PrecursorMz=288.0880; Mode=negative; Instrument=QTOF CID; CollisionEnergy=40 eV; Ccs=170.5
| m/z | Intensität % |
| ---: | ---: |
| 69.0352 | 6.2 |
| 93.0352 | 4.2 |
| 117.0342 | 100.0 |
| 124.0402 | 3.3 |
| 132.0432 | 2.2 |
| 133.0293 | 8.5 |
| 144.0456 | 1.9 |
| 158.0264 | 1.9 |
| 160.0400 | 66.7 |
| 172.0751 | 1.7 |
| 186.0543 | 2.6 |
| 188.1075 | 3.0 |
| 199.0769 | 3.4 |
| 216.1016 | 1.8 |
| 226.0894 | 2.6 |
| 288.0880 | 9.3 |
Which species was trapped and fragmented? [M-H]-
Formula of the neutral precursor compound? C15H15NO5
Inferred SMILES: c1ccc2occ(C(=O)N3CCC(O)(C(=O)O)CC3)c2c1
